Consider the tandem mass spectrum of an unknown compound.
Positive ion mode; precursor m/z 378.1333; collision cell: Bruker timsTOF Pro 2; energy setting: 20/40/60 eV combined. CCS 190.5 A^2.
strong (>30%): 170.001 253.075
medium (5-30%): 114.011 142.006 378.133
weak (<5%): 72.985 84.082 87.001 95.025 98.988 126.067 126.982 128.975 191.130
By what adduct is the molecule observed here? [M+H]+. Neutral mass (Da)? 377.1255. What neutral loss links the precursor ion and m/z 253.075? C5H7N3O. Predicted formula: C17H20ClN5O3. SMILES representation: CNC(=O)c1ccn(C2CCCN(C(=O)c3cnc(OC)c(Cl)c3)C2)n1. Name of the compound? 1-[1-(5-chloro-6-methoxypyridine-3-carbonyl)piperidin-3-yl]-N-methyl-1H-pyrazole-3-carboxamide.
